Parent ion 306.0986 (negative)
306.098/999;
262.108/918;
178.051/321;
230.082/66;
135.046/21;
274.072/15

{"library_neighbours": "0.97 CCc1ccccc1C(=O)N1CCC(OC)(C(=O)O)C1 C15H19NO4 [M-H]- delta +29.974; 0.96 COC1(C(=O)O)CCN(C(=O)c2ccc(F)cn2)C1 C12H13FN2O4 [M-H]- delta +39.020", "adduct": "[M-H]-", "candidate_formulas": "C15H17NO6 (+0.9 ppm), C8H14F5N5O2 (-2.9 ppm), C9H18FN7S2 (+3.1 ppm), C10H17F4NO5 (+5.2 ppm), C13H14FN5O3 (-7.1 ppm); 37 CHNOPSFCl formulas within 10 ppm", "formula": "C15H17NO6", "fragments": "262.108 C14H16NO4-, 230.082 C13H12NO3-, 178.051 C9H8NO3-", "smiles": "COC1(C(=O)O)CCN(C(=O)c2ccc3c(c2)OCCO3)C1", "instrument": "Bruker timsTOF Pro 2", "collision_energy": "20 eV", "ccs": "190.4"}
